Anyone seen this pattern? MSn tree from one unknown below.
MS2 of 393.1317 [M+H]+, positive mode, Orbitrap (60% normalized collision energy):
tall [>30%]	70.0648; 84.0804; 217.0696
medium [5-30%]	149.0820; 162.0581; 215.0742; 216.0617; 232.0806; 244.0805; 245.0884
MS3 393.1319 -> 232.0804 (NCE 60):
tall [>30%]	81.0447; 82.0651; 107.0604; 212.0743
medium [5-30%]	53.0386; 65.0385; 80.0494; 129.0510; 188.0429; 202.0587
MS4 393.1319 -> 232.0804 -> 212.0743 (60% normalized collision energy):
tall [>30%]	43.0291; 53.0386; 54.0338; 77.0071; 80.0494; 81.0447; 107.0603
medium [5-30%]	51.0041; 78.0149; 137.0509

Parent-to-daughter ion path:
C14H20F3N6O2S+ -(C6H11NO2S)-> C8H9F3N5+ -(FH)-> C8H8F2N5+
1. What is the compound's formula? C14H19F3N6O2S
2. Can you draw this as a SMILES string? Cc1c(NCC2CCCN2S(C)(=O)=O)nn2c(C(F)(F)F)nnc2c1C
